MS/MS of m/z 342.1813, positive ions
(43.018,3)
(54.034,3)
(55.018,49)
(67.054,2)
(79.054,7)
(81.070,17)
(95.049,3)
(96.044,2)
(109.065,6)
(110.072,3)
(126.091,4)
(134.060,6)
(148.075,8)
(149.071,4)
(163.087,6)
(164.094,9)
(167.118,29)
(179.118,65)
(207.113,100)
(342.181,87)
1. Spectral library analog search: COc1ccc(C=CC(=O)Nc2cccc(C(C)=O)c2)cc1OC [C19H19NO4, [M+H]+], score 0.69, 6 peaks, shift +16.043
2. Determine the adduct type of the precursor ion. [M+H]+
3. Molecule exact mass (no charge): 341.1739
4. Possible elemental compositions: C19H23N3O3 (+0.2 ppm), C14H23F4N3O2 (+4.1 ppm), C17H28NO4P (-4.6 ppm); 20 CHNOPSFCl formulas within 5 ppm
5. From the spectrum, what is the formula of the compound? C19H23N3O3
6. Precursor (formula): C19H24N3O3+
7. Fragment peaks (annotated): 207.113 C11H15N2O2+, 179.118 C10H15N2O+, 167.118 C9H15N2O+, 164.094 C9H12N2O+, 163.087 C9H11N2O+, 148.075 C9H10NO+, 134.060 C8H8NO+, 79.054 C6H7+
8. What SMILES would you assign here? CC(=O)c1cccc(NC(=O)Cn2c(C)nc(C(C)(C)C)cc2=O)c1
9. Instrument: Orbitrap ID-X, MSn scans merged into one pseudo-MS2
10. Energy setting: stepped or merged NCE 20/30/40/60
